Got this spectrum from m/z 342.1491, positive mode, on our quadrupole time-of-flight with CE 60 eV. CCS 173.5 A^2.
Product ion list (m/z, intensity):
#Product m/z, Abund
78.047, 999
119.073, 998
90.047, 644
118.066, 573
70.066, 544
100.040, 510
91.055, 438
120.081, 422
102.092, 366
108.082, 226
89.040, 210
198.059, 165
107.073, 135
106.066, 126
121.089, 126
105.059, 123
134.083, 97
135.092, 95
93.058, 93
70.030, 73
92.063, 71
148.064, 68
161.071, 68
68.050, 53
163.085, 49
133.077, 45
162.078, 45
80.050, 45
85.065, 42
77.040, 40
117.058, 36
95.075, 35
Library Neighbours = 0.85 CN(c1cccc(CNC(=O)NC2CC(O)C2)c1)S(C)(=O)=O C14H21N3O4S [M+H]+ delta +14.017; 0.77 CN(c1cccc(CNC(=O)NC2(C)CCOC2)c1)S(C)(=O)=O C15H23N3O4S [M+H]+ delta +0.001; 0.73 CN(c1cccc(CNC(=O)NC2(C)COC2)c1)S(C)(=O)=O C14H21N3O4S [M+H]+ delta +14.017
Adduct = [M+H]+
Candidate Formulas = C15H23N3O4S (+2.6 ppm), C10H21ClF5N5 (+3.7 ppm), C16H24FN3S2 (+6.6 ppm), C15H26ClF2NOS (+7.8 ppm), C21H18F3N (+7.9 ppm); 54 CHNOPSFCl formulas within 10 ppm
Formula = C15H23N3O4S
Fragments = 120.081 C8H10N+; 119.073 C8H9N+; 118.066 C8H8N+; 100.040 C4H6NO2+; 91.055 C7H7+; 90.047 C7H6+; 78.047 C6H6+; 70.066 C4H8N+
Diagnostic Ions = 91.055 = benzyl/tropylium; 70.066 = pyrrolinium (proline/pyrrolidine immonium)
Smiles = COC1CCN(C(=O)NCc2cccc(N(C)S(C)(=O)=O)c2)C1
Name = (3S)-3-methoxy-N-{[3-(N-methylmethanesulfonamido)phenyl]methyl}pyrrolidine-1-carboxamide
